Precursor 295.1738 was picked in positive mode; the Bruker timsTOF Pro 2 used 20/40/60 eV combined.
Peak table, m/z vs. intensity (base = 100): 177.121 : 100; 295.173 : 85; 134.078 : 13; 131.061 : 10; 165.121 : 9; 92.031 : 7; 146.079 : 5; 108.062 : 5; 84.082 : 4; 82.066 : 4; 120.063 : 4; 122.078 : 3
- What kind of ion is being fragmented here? [M+H]+
- Neutral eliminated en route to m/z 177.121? C7H6N2
- Write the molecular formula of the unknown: C15H20F2N4
- Annotated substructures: tertiary amine, benzene ring, imidazole
- Annotated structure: C(c1nc2ccccc2[nH]1)N1CCCN(CC(F)F)CC1
